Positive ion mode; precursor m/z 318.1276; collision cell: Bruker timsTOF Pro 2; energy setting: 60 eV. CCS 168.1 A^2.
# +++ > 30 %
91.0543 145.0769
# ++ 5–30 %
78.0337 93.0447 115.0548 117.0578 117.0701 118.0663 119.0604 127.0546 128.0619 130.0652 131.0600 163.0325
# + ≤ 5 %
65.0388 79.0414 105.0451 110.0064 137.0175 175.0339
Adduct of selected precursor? [M+H]+
Which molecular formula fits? C16H19N3O2S
Which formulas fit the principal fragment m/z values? 145.0769 C9H9N2+; 91.0543 C7H7+; 78.0337 C5H4N+
Motif-indicating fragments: 91.0543 = benzyl/tropylium
Inferred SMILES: NS(=O)(=O)c1cccnc1N1CCC(Cc2ccccc2)C1
